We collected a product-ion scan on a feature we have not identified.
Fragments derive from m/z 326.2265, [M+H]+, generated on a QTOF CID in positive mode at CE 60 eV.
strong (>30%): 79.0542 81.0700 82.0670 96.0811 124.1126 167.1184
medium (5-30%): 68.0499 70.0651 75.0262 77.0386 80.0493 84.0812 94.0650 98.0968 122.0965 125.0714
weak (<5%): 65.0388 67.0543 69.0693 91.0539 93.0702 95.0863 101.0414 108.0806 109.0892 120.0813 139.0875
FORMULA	C17H31N3OS
RDBE	4
SMILES	CCSC1CCCCC1NC(=O)NC1CCN(C2CC2)CC1
